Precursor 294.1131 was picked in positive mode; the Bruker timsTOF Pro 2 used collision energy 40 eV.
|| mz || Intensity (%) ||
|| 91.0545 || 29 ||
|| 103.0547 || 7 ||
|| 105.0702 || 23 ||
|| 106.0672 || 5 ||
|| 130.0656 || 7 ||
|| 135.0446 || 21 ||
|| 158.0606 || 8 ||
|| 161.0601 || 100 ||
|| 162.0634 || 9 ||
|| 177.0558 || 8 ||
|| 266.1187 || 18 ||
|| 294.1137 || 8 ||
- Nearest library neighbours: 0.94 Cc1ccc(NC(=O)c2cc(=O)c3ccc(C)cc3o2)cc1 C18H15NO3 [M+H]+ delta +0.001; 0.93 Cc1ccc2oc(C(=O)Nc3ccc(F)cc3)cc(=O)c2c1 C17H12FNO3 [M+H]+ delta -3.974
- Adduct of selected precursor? [M+H]+
- Monoisotopic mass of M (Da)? 293.1052
- Elemental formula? C18H15NO3
- Annotate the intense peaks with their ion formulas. 266.1187 C17H16NO2+; 161.0601 C10H9O2+; 158.0606 C10H8NO+; 106.0672 C7H8N+; 103.0547 C8H7+; 91.0545 C7H7+
- Give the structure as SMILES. Cc1ccc(NC(=O)c2cc(=O)c3cc(C)ccc3o2)cc1
